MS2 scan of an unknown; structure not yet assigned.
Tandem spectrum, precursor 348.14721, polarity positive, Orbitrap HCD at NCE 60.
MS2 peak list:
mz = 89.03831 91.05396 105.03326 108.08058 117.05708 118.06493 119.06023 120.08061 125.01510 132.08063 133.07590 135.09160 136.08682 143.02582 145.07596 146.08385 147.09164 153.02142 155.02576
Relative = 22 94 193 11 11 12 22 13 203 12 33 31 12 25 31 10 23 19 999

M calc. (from [M+H]+): 348.14721 - 1.0073 = 347.1399 Da
Of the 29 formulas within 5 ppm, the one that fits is C18H22ClN3O2 (-0.3 ppm, RDBE 9).
Fragments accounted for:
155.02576 C8H8ClO+, loss of C10H15N3O
145.07596 C9H9N2+, loss of C9H14ClNO2
135.09160 C8H11N2+, loss of C10H12ClNO2
133.07590 C8H9N2+, loss of C10H14ClNO2
125.01510 C7H6Cl+, loss of C11H17N3O2; chlorobenzyl
105.03326 C7H5O+, loss of C11H18ClN3O
91.05396 C7H7+, loss of C11H16ClN3O2; benzyl/tropylium
Substructures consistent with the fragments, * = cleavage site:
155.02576 *Cc1cccc(OC)c1Cl
125.01510 *Cc1cccc(*)c1Cl
105.03326 *c1cccc(OC)c1*
Confirmed: COc1cccc(Cn2cnc3c2CCNC32CCOCC2)c1Cl (C18H22ClN3O2).
